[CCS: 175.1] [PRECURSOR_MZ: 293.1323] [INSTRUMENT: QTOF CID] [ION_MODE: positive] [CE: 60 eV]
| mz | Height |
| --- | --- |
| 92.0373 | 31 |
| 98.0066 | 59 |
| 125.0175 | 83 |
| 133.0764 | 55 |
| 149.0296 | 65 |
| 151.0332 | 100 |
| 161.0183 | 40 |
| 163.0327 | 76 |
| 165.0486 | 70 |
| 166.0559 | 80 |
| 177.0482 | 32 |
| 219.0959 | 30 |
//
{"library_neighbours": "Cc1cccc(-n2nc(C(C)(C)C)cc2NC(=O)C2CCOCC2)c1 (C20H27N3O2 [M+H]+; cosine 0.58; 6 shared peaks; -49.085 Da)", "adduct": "[M+H]+", "formula": "C15H20N2O2S", "smiles": "CC(C)(C)c1cc(NC(=O)COCC2CC2)c(C#N)s1"}
